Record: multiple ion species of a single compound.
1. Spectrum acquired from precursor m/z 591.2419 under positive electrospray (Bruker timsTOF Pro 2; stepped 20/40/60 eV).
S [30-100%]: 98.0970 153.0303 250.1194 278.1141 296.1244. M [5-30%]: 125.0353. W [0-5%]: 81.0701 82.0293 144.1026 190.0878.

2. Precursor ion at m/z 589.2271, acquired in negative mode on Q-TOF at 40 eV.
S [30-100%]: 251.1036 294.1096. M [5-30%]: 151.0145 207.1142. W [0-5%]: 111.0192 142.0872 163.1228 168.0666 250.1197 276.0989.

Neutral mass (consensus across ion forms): 295.1173 from 591.2419 as [2M+H]+; 295.1172 from 589.2271 as [2M-H]-
{"formula": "C13H17N3O5", "fragments": "from the [2M+H]+ precursor, 296.1244 C13H18N3O5+, 278.1141 C13H16N3O4+, 250.1194 C12H16N3O3+, 153.0303 C6H5N2O3+, 98.0970 C6H12N+", "smiles": "O=C(Cn1ccc(=O)[nH]c1=O)NC1(C(=O)O)CCCCC1"}
